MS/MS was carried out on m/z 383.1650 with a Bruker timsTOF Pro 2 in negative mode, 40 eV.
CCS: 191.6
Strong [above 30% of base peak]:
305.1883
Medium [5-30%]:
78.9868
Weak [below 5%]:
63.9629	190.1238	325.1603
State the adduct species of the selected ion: [M-H]-. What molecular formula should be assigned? C18H28N2O5S. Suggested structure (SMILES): Cc1ccccc1CCCN1CCOC(CN(CC(=O)O)S(C)(=O)=O)C1. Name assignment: 2-[N-({4-[3-(2-methylphenyl)propyl]morpholin-2-yl}methyl)methanesulfonamido]acetic acid.
